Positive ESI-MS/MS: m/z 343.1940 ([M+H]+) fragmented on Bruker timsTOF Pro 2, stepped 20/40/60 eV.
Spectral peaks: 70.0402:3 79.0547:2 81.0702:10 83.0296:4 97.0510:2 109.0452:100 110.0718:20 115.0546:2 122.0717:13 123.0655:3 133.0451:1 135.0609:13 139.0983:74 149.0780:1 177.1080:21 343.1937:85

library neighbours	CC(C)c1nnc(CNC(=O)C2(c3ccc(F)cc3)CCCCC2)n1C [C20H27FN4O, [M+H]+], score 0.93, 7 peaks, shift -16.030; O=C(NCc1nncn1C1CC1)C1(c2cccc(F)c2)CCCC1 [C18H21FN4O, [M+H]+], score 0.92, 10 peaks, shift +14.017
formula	C19H23FN4O
precursor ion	C19H24FN4O+
diagnostic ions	109.0452 = fluorobenzyl
smiles	O=C(NCc1nncn1C1CC1)C1(c2cccc(F)c2)CCCCC1
